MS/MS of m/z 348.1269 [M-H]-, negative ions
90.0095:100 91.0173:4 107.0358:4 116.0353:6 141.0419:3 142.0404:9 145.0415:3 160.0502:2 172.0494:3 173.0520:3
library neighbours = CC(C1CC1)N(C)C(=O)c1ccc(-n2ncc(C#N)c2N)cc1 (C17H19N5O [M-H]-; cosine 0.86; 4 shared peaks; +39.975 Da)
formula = C19H16FN5O
rdbe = 14
smiles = N#Cc1cnn(-c2ccc(C(=O)NCCc3ccc(F)cc3)cc2)c1N
instrument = Bruker timsTOF Pro 2
collision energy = 60 eV
ccs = 193.3
